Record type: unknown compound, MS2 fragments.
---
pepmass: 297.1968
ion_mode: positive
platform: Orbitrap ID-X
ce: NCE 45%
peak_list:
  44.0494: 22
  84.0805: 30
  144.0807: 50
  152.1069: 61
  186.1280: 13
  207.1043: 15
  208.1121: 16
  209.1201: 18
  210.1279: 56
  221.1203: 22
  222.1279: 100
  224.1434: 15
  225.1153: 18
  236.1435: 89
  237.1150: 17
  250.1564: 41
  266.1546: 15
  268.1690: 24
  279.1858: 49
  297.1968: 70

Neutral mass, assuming [M+H]+: 297.1968 - 1.0073 = 296.1895 Da.
Candidate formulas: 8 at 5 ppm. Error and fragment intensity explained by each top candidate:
C19H24N2O +2.2 ppm, 94%
C9H22F2N8O +3.6 ppm, 85%
C11H28N4O3S +4.4 ppm, 75%
Fragment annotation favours C19H24N2O, with a +2.2 ppm error and RDBE of 9.
Diagnostic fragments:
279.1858 C19H23N2+, loss of water (H2O)
268.1690 C18H22NO+, loss of CH3N
236.1435 C17H18N+, loss of C2H7NO
222.1279 C16H16N+, loss of C3H9NO
221.1203 C16H15N+, loss of C3H10NO
210.1279 C15H16N+, loss of C4H9NO
152.1069 C9H14NO+, loss of C10H11N
144.0807 C10H10N+, loss of C9H15NO
84.0805 C5H10N+, loss of C14H15NO; tetrahydropyridinium (piperidine type)
Fragment-to-structure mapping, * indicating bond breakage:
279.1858 *C1CC2(CC)CCCN3CCc4c(n1c1ccccc41)C32
The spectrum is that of 14-Isoeburnamine, C19H24N2O, SMILES CCC12CCCN3CCc4c(n(c5ccccc45)C(O)C1)C32.
Isomers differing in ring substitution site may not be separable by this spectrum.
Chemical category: Alkaloids and derivatives / Eburnan-type alkaloids
